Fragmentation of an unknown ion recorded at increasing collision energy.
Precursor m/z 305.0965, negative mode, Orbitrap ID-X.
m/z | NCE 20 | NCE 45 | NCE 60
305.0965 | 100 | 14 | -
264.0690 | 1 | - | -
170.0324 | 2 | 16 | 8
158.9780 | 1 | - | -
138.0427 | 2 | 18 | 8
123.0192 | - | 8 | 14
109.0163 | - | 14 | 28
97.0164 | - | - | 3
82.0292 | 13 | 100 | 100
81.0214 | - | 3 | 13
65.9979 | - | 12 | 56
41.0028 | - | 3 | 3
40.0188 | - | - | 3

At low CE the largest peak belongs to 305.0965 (C15H17N2O3S-); by high CE, 82.0292 (C4H4NO-) is largest.
Precursor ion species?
[M-H]-
Which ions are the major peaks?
138.0427 C6H6N2O2-; 123.0192 C5H3N2O2-; 109.0163 C5H3NO2-; 82.0292 C4H4NO-; 81.0214 C4H3NO-; 65.9979 C3NO-
Identify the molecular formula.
C15H18N2O3S
Suggested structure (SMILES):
Cc1oncc1C(=O)NCC1(c2cccs2)CCOCC1
